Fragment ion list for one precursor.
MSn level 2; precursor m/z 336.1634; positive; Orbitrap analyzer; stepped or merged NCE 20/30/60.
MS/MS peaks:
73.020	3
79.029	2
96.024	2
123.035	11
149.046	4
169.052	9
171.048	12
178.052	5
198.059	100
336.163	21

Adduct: [M+H]+. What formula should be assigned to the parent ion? C16H20F2N5O+. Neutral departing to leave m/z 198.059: C9H14O. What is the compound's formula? C16H19F2N5O. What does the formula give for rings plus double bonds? 9. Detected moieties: aniline nitrogen. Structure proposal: FC(F)c1nnc2ccc(N3CC4(CCOCC4)C3C3CC3)nn12.
